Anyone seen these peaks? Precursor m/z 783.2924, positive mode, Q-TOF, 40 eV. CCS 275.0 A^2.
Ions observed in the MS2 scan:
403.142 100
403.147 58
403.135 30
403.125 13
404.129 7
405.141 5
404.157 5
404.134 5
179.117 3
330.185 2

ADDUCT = [2M+Na]+
FORMULA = C17H24N4O4S
FRAGMENTS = 179.117 C10H15N2O+
SMILES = c1nc(OCC)ccc1S(=O)(=O)NC1CCCOC1c1cnn(CC)c1
